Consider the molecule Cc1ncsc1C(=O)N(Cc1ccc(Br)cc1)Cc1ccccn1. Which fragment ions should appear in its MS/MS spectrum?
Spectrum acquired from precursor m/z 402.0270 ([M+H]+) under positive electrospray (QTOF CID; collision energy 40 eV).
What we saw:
**MAJOR (over 30%)** 126.001, 168.965
**MODERATE (5 to 30%)** 90.047
Collision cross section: 179.6
